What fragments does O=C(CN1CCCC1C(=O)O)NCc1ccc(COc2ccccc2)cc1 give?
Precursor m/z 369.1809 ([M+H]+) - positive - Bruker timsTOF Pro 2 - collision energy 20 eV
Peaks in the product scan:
+++ (> 30 %) at m/z 128.071 [C6H10NO2+] 275.139 [C15H19N2O3+] 323.175 [C20H23N2O2+] 369.181 [C21H25N2O4+].
++ (5–30 %) at m/z 197.097 [C14H13O+].
